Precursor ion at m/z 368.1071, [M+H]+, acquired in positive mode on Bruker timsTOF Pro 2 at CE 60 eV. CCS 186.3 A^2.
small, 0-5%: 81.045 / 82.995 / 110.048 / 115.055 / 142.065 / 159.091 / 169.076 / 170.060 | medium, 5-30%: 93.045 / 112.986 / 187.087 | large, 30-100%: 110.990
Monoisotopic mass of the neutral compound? 367.0991. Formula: C19H17N3O3S. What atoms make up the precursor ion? C19H18N3O3S+. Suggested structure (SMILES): O=C(CCNC(=O)c1cccs1)Nc1cccnc1Oc1ccccc1.
